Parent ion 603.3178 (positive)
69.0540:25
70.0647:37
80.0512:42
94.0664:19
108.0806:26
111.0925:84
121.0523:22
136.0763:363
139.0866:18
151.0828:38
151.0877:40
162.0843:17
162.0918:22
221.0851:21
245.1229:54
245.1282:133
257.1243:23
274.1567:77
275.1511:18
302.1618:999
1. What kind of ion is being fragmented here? [2M+H]+
2. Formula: C15H19N5O2
3. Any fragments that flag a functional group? 70.0647 = pyrrolinium (proline/pyrrolidine immonium)
4. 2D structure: COc1ccccc1N1CCC(n2cc(CCN)nn2)C1=O
5. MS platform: Bruker timsTOF Pro 2
6. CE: stepped 20/40/60 eV
7. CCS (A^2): 234.6
